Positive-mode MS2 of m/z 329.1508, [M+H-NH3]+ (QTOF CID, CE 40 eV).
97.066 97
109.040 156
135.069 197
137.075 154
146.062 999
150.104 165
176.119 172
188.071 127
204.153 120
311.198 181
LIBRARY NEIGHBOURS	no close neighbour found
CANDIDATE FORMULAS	C11H29ClN5O3P (+1.2 ppm), C18H23N3O4 (+3.5 ppm), C15H24F5NO2 (-7.7 ppm); 47 CHNOPSFCl formulas within 10 ppm
FORMULA	C18H23N3O4
PRECURSOR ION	C18H21N2O4+
FRAGMENTS	188.071 C11H10NO2+, 146.062 C9H8NO+, 135.069 C8H9NO+, 109.040 C5H5N2O+, 97.066 C6H9O+
GROUPS	amide; methoxy; benzene ring; pyrrolidine
SMILES	C1CCN(C(=O)c2ccc3c(c2)CCN3C(C)=O)C1(COC)C(N)=O
